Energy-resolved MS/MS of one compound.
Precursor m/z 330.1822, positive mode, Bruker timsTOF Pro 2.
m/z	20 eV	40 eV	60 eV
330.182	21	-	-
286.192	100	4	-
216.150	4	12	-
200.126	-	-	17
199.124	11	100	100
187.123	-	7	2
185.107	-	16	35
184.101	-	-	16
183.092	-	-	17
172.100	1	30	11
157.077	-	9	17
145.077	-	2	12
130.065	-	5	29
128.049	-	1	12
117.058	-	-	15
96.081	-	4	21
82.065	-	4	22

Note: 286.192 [C17H24N3O+] is the top peak at low CE, replaced by 199.124 [C13H15N2+] once the energy is high.
Adduct	[M+H]+
Fragments	286.192 C17H24N3O+; 216.150 C13H18N3+; 199.124 C13H15N2+; 185.107 C12H13N2+; 184.101 C12H12N2+; 183.092 C12H11N2+; 172.100 C11H12N2+; 157.077 C10H9N2+
Formula	C18H23N3O3
Smiles	CC(C)c1nn(-c2ccccc2)cc1CNC(=O)C(C)(C)C(=O)O
